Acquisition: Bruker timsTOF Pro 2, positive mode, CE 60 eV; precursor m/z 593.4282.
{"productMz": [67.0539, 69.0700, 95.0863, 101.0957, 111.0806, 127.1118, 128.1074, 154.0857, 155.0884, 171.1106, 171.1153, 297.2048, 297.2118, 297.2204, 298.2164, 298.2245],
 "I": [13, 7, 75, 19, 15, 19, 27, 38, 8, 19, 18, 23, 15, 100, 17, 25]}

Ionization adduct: [2M+H]+. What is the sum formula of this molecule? C16H28N2O3. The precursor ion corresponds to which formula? C32H57N4O6+. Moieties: methoxy; urea; pyrrolidine. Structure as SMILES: COC1(C)CC(NC(=O)N2CCC3(CCOC3)C2)C1(C)C.
